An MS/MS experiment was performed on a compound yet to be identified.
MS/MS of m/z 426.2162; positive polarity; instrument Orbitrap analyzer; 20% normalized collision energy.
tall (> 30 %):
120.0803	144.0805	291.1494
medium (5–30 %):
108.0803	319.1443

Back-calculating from [M+H]+, 426.2162 - 1.0073 yields a neutral mass of 425.2089 Da.
Neutral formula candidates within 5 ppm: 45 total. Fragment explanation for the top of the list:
C17H25F2N9O2 -2.4 ppm, 100%
C27H27N3O2 -3.3 ppm, 100%
C19H28FN5O5 +3.5 ppm, 100%
C18H29FN7O2P -3.6 ppm, 100%
C19H29ClFN7O -4.0 ppm, 100%
Tie-break: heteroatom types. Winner C27H27N3O2 (-3.3 ppm, RDBE 16); runner-up C17H25F2N9O2 needs more element kinds.
Given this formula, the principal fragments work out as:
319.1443 C20H19N2O2+, loss of C7H9N
291.1494 C19H19N2O+, loss of C8H9NO
144.0805 C10H10N+, loss of C17H18N2O2
120.0803 C8H10N+, loss of C19H18N2O2; phenylalanine immonium
108.0803 C7H10N+, loss of C20H18N2O2
Conclusion: pf74, C27H27N3O2, Cc1[nH]c2ccccc2c1CC(=O)NC(Cc1ccccc1)C(=O)N(C)c1ccccc1.
Exact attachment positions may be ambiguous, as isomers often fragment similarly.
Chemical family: Organic acids and derivatives > Carboxylic acids and derivatives > Amino acids, peptides, and analogues
